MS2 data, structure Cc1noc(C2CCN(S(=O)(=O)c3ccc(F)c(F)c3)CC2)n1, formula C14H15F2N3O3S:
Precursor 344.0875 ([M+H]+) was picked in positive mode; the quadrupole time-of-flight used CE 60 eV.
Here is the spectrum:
67.0416 5 "C4H5N+"
68.0499 13 "C4H6N+"
80.0495 100 "C5H6N+"
82.0653 86 "C5H8N+"
83.0726 4 "C5H9N+"
93.0139 2 "C6H2F+"
111.0558 4 "C5H7N2O+"
113.0202 64 "C6H3F2+"
141.0265 10
Collision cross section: 168.7
